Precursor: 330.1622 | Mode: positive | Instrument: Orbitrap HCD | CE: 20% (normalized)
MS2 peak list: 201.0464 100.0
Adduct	[M+H]+
Candidate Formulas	C12H26Cl2FN5 (0.0 ppm), C20H24ClNO (+0.9 ppm), C11H20FN9S (+0.9 ppm); 22 CHNOPSFCl formulas within 5 ppm
Formula	C20H24ClNO
Precursor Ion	C20H25ClNO+
Smiles	Clc1ccc(C(OCCN2CCCCC2)c2ccccc2)cc1
Name	cloperastine
